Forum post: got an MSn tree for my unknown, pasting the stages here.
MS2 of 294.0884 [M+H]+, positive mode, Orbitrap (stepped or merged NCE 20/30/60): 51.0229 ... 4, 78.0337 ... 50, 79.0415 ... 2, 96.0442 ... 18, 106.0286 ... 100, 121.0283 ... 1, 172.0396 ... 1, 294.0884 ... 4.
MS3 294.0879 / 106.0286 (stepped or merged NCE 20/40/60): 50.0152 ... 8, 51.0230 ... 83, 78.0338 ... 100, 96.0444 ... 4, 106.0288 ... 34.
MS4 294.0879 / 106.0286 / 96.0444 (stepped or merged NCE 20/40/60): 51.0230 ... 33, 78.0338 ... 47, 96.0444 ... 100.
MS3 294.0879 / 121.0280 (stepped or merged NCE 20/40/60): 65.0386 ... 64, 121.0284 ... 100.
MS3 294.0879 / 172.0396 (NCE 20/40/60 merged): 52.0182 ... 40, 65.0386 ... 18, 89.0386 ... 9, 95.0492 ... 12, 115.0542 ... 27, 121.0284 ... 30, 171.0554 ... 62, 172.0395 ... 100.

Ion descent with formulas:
C16H12N3O3+, minus C10H8N2O2 gives C6H4NO+
C16H12N3O3+, minus C6H6N2O gives C10H6NO2+
Proposed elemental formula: C16H11N3O3. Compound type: Organoheterocyclic compounds > Benzopyrans > 1-benzopyrans. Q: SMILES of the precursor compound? O=C(NN=Cc1coc2ccccc2c1=O)c1cccnc1. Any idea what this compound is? STAT5 Inhibitor.
